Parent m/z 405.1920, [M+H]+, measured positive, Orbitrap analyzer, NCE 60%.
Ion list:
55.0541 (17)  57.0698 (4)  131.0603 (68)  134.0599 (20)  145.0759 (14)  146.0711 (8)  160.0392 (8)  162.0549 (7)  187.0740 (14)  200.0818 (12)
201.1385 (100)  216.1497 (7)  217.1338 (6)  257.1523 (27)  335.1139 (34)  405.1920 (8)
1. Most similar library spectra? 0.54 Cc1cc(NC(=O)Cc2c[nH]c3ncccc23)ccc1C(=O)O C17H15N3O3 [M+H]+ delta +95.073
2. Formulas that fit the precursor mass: C15H34ClFN4OS2 (+0.2 ppm), C23H24N4O3 (-0.3 ppm), C17H31F3O5S (+0.7 ppm), C12H29FN6O6S (-1.5 ppm); 58 CHNOPSFCl formulas within 5 ppm
3. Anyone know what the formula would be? C23H24N4O3
4. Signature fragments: 57.0698 = butyl cation
5. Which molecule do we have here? 4-({3-[4-(4-METHYLPIPERIDIN-1-YL)PHENYL]-1,2,4-OXADIAZOL-5-YL}METHYL)-3,4-DIHYDRO-2H-1,4-BENZOXAZIN-3-ONE
6. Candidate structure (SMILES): CC1CCN(c2ccc(-c3noc(CN4C(=O)COc5ccccc54)n3)cc2)CC1
